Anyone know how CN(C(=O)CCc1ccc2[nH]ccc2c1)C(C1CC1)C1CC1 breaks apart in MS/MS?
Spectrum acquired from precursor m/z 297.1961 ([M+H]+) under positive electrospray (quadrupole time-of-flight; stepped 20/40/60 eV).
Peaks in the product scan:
95.0860 / 100 <C7H11+>, 130.0659 / 72 <C9H8N+>, 126.1283 / 33 <C8H16N+>, 297.1972 / 21 <C19H25N2O+>, 172.0764 / 17 <C11H10NO+>, 93.0703 / 12 <C7H9+>, 77.0390 / 5 <C6H5+>, 91.0546 / 4 <C7H7+>, 67.0547 / 4 <C5H7+>, 103.0548 / 3, 224.1438 / 3, 144.0816 / 2 <C10H10N+>
Collision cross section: 174.1
